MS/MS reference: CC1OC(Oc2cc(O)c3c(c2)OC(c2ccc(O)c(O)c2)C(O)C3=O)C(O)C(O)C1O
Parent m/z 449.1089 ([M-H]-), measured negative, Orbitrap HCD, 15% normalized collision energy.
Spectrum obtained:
m_z = { 275.0551, 285.0395, 303.0498, 325.0552, 327.0699, 421.1131, 431.1005, 449.1079 };
rel_int = { 5.2, 8.4, 100.0, 7.4, 2.9, 2.7, 2.8, 22.7 };
label = ["C14H11O6-", "C15H9O6-", "C15H11O7-", "C14H13O9-", "C14H15O9-", "C20H21O10-", "", "C21H21O11-"]
